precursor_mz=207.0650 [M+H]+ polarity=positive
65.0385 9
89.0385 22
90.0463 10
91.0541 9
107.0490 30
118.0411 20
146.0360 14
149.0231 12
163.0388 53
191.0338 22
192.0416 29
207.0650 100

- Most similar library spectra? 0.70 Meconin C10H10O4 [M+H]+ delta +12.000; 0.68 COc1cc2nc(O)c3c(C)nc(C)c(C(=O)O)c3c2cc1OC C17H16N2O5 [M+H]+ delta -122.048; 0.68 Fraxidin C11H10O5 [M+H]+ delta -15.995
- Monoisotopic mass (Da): 206.0579
- Anyone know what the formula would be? C11H10O4
- What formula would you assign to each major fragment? 192.0416 C10H8O4+, 191.0338 C10H7O4+, 163.0388 C9H7O3+, 146.0360 C9H6O2+, 118.0411 C8H6O+
- Structural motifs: methoxy; benzene ring
- Give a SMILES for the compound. COc1ccc2ccc(=O)oc2c1OC
- Putative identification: 7,8-Dimethoxycoumarin
- What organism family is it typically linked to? Rutaceae
- MS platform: Orbitrap ID-X, MSn scans merged into one pseudo-MS2
- Energy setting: merged NCE 20/40/45/60
